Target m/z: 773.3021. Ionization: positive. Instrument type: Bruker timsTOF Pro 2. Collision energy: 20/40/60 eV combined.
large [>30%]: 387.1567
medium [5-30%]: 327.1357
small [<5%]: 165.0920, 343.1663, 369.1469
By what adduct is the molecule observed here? [2M+H]+. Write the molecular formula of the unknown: C20H22N2O6. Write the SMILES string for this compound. COc1cc2c(cc1OC)C(CC(=O)O)N(C(=O)c1cccc(=O)n1C)CC2.
